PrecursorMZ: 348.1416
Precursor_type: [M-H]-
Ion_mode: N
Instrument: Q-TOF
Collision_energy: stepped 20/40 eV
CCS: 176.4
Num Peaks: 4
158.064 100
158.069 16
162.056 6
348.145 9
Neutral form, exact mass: 349.1494
Possible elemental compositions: C19H21F2NO3 (-0.2 ppm), C14H27N3O3S2 (-1.5 ppm), C16H22F3NO4 (-3.5 ppm), C13H24ClN5O4 (-8.0 ppm); 55 CHNOPSFCl formulas within 10 ppm
Formula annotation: C14H27N3O3S2
What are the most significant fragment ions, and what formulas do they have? 158.064 C7H12NOS-
SMILES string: CC1CCCN(S(=O)(=O)N2CSCC2C(=O)NC(C)(C)C)C1
